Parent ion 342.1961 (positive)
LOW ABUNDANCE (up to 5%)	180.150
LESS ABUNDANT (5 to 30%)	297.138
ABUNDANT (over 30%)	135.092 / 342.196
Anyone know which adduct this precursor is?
[M+H]+
Possible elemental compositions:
C15H27N5O2S (+0.8 ppm), C12H28FN5O3S (-2.5 ppm), C12H25F2N5O4 (+4.0 ppm), C11H27N5O7 (-6.5 ppm); 31 CHNOPSFCl formulas within 10 ppm
Chemical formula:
C15H27N5O2S
SMILES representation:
CN(C)S(=O)(=O)N1CCCN(Cc2cc3n(n2)CCCC3)CC1
Instrument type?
Bruker timsTOF Pro 2
CE:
20 eV
Collision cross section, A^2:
178.0
